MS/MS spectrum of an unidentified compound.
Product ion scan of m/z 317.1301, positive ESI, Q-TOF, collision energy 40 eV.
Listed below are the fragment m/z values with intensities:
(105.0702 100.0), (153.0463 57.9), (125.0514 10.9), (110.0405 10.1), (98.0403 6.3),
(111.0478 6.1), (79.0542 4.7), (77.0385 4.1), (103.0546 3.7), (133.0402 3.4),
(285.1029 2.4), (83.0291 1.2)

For [M+H]+ the neutral molecule weighs 317.1301 - 1.0073 = 316.1228.
52 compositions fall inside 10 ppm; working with C17H17FN2O3 (+1.6 ppm; RDBE 10).
With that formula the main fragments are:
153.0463 C7H6FN2O+, loss of C10H12O2
125.0514 C6H6FN2+, loss of C11H12O3
111.0478 C6H6FN+, loss of C11H12NO3
110.0405 C6H5FN+, loss of C11H13NO3
105.0702 C8H9+, loss of C9H9FN2O3
103.0546 C8H7+, loss of C9H11FN2O3
79.0542 C6H7+, loss of C11H11FN2O3
77.0385 C6H5+, loss of C11H13FN2O3; phenyl
Fragment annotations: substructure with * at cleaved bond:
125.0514 *Nc1ccc(F)c(N*)c1
105.0702 *Cc1ccc(C)cc1
103.0546 *Cc1ccc(C)cc1
79.0542 *c1ccc(*)cc1
ID: COC(=O)Nc1cc(NC(=O)Cc2ccc(C)cc2)ccc1F  FORMULA: C17H17FN2O3
